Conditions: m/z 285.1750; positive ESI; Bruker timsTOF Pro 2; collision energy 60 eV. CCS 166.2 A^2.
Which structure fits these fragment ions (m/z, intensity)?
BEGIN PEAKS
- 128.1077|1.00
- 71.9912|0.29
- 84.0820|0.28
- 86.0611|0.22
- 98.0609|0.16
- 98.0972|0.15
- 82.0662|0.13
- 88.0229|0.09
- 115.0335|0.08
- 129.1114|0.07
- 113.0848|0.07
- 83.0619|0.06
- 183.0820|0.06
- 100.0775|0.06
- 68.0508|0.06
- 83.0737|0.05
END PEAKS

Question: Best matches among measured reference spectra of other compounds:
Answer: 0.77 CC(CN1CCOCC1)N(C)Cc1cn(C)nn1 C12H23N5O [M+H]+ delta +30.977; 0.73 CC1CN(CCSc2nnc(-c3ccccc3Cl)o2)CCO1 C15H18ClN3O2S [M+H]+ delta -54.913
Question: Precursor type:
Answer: [M+H]+
Question: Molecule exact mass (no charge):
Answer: 284.1671
Question: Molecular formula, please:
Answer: C13H24N4OS
Question: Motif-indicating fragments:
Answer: 100.0775 = methylene-morpholinium
Question: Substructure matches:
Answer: tertiary amine; morpholine
Question: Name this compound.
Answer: 3-tert-butyl-N-[1-(morpholin-4-yl)propan-2-yl]-1,2,4-thiadiazol-5-amine
Question: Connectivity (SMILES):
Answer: CC(CN1CCOCC1)Nc1nc(C(C)(C)C)ns1
